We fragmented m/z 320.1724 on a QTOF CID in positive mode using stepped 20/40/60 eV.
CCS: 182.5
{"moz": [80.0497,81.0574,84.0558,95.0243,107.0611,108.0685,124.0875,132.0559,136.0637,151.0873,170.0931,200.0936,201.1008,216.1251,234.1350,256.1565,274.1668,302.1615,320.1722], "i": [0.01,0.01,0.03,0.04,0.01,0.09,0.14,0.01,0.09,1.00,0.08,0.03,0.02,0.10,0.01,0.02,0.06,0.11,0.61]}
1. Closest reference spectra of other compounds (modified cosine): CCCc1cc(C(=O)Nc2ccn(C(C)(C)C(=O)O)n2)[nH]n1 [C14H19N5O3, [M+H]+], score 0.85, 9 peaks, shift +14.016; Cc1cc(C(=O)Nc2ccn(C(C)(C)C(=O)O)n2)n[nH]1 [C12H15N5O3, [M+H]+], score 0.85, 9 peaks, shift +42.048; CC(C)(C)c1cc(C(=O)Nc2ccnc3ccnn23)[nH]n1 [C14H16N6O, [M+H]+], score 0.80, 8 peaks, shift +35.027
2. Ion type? [M+H]+
3. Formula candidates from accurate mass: C15H21N5O3 (+2.1 ppm), C13H26N3O4P (-3.0 ppm), C14H26ClN3O3 (-3.6 ppm), C9H23F2N5O5 (-5.0 ppm), C15H24ClF2N3 (+7.7 ppm); 21 CHNOPSFCl formulas within 10 ppm
4. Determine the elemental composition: C15H21N5O3
5. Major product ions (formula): 302.1615 C15H20N5O2+, 151.0873 C8H11N2O+, 124.0875 C6H10N3+
6. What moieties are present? carboxylic acid, amide, pyrazole
7. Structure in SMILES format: CC(C)(C)c1cc(C(=O)Nc2ccn(C(C)(C)C(=O)O)n2)[nH]n1
